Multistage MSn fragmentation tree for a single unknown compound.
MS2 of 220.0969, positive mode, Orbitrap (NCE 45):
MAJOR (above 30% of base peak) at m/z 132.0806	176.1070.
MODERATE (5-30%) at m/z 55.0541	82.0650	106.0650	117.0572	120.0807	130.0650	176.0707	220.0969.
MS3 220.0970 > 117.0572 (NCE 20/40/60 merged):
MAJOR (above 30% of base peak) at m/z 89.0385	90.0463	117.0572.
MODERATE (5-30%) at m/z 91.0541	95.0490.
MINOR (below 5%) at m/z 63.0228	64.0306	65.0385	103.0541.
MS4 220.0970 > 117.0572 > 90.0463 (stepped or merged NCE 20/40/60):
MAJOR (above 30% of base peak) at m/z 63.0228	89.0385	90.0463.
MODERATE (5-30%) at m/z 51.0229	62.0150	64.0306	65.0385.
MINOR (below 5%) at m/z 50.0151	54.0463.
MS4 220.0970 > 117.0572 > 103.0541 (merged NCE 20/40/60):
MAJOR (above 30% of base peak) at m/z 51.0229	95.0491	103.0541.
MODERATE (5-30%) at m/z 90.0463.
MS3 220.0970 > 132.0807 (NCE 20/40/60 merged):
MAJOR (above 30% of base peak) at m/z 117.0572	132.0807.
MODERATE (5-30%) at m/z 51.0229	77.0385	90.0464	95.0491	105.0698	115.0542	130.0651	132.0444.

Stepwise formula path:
C12H14NO3+ -(C4H7O3)-> C8H7N+ -(CHN)-> C7H6+
C12H14NO3+ -(C4H7O3)-> C8H7N+ -(N)-> C8H7+
C12H14NO3+ -(C3H4O3)-> C9H10N+
1. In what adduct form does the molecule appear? [M+H]+
2. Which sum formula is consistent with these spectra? C12H13NO3
3. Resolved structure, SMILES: O=C(O)c1ccc(N2CCCCC2=O)cc1
